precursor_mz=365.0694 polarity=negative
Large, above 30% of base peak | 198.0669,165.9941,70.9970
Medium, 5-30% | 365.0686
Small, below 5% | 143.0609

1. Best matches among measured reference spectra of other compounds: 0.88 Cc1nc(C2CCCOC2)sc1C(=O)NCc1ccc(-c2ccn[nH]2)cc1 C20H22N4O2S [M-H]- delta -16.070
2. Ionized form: [M-H]-
3. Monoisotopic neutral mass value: 366.0762
4. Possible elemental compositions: C16H13F3N4OS (+1.3 ppm), C8H18ClF2N6O4P (-4.6 ppm), C13H19F5O2S2 (+5.5 ppm), C16H8F2N8O (-6.1 ppm), C20H14O7 (+7.4 ppm); 149 CHNOPSFCl formulas within 10 ppm
5. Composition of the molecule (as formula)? C16H13F3N4OS
6. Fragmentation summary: 198.0669 C11H8N3O-; 165.9941 C5H3F3NS-
7. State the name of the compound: 4-methyl-N-{[4-(1H-pyrazol-5-yl)phenyl]methyl}-2-(trifluoromethyl)-1,3-thiazole-5-carboxamide
8. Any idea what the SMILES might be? c1(C(F)(F)F)nc(C)c(C(=O)NCc2ccc(-c3ccn[nH]3)cc2)s1
9. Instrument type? Bruker timsTOF Pro 2
10. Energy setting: 20/40/60 eV combined
11. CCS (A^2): 186.9
